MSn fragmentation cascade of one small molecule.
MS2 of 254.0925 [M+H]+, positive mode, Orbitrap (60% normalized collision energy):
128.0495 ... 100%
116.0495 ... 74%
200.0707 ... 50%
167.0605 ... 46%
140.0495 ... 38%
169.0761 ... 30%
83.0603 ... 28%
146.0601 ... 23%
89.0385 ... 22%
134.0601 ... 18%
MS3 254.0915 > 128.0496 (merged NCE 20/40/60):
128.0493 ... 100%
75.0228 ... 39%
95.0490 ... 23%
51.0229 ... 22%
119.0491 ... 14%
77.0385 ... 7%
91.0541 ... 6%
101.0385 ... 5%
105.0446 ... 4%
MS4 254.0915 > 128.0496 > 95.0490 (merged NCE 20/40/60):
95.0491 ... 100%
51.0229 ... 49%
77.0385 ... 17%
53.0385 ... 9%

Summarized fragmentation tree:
C14H12N3O2+ -(C5H6N2O2)-> C9H6N+
{"formula": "C14H11N3O2", "smiles": "c1(C)nccn1-c1cc(C(=O)O)c2ccccc2n1", "name": "2-(2-methyl-1H-imidazol-1-yl)quinoline-4-carboxylic acid"}
